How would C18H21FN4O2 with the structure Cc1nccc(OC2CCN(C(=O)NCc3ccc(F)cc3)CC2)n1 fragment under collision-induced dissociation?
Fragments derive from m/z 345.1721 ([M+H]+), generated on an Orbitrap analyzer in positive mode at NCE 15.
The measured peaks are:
84.0807 [424][C5H10N+] 111.0552 [734][C5H7N2O+] 194.1289 [20][C10H16N3O+] 235.1243 [999][C13H16FN2O+] 345.1723 [49][C18H22FN4O2+]
